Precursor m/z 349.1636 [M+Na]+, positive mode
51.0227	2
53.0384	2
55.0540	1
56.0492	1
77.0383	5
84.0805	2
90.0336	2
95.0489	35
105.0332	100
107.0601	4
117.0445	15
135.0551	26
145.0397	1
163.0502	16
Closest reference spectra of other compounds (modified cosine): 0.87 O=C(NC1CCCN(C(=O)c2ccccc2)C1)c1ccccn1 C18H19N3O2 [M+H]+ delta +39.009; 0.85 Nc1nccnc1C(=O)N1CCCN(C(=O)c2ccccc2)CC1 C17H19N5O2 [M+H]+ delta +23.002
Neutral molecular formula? C18H22N4O2
Major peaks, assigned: 117.0445 C7H5N2+, 107.0601 C6H7N2+, 77.0383 C6H5+
Instrument: Orbitrap ID-X
Collision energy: 60% (normalized)
